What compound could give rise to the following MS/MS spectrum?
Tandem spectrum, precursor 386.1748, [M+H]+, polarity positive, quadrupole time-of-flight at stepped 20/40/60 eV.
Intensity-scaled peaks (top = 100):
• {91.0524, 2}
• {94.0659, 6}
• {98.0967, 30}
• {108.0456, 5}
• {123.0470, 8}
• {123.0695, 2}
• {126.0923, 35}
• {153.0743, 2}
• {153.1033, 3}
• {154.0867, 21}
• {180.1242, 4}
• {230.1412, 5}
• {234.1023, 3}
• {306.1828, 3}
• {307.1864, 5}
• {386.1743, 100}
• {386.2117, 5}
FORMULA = C17H27N3O5S
RDBE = 6
SMILES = CN(C)C(=O)C1CCS(=O)(=O)C12CN(C(=O)CN1CCCCCC1=O)C2
